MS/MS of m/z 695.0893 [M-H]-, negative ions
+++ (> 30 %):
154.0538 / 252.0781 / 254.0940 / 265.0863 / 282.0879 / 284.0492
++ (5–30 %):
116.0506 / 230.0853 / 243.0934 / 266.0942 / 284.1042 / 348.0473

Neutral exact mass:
696.0953
What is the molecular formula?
C30H28N6O6S4
Note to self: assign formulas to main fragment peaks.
284.1042 C15H14N3O3-, 266.0942 C15H12N3O2-, 254.0940 C14H12N3O2-, 243.0934 C17H11N2-, 116.0506 C8H6N-
Chemical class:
Organoheterocyclic compounds > Indoles and derivatives
Best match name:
Chaetocin
Putative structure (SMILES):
CN1C(=O)C23CC4(C56CC78SSC(CO)(C(=O)N7C5Nc5ccccc56)N(C)C8=O)c5ccccc5NC4N2C(=O)C1(CO)SS3
Which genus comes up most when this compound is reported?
Chaetomium
Which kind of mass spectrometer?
Orbitrap ID-X
CE:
merged NCE 15/20/60
